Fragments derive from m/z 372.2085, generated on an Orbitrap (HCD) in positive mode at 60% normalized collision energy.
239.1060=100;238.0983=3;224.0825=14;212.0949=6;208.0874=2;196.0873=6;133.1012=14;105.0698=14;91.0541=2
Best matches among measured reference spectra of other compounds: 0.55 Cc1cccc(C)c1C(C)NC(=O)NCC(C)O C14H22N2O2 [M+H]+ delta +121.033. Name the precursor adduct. [M+H]+. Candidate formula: C24H25N3O. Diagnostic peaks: 91.0541 = benzyl/tropylium. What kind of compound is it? Benzimidazoles / Phenylbenzimidazoles. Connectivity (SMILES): COc1ccc(-n2cnc3cc(NCc4ccc(C(C)C)cc4)ccc32)cc1.
